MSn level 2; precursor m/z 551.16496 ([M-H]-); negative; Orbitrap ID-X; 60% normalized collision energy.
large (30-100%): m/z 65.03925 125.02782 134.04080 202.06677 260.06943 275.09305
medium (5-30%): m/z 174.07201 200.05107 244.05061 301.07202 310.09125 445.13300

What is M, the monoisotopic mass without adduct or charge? 552.1721
Which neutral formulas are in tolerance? C30H22F2N6O3 (+0.2 ppm), C40H24O3 (-0.6 ppm), C23H32Cl2F2N4O5 (+0.8 ppm), C25H31ClF5N2O2P (-1.7 ppm); 311 CHNOPSFCl formulas within 5 ppm
Give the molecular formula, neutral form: C30H22F2N6O3
Formula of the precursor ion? C30H21F2N6O3-
For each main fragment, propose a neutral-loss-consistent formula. 275.09305 C16H11N4O-, 174.07201 C11H9FN-
Substructure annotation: amide, benzene ring, pyridine, pyrazole, aryl fluoride
Best-matching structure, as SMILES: Cc1ccc(C(=O)Nc2ccc(Oc3cc4cnn(C)c4cc3-c3cn[nH]c3)c(F)c2)c(=O)n1-c1ccc(F)cc1
Compound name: Merestinib
